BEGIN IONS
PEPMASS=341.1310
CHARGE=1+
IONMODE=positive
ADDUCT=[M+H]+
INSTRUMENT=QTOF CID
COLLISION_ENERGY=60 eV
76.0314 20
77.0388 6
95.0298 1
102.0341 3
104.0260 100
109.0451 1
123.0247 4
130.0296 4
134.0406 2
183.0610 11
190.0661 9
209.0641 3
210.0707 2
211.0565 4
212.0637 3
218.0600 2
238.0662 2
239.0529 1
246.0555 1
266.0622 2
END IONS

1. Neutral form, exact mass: 340.1223
2. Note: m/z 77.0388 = C6H5+
3. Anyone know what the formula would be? C19H17FN2O3
4. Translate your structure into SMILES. CC(CO)NC(=O)c1ccccc1-c1ncc(-c2ccccc2F)o1
5. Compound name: 2-[5-(2-fluorophenyl)-1,3-oxazol-2-yl]-N-(1-hydroxypropan-2-yl)benzamide
